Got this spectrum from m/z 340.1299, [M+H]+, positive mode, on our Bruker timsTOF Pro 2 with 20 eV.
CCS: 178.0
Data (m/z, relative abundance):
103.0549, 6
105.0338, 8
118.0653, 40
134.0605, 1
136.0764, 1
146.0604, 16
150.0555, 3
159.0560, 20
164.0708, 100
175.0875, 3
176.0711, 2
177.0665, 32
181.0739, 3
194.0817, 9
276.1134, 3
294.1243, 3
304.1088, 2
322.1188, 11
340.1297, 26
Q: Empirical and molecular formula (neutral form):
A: C18H17N3O4
Q: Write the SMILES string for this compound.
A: O=C(OCc1nnc(-c2ccccc2)o1)c1ccccc1NCCO
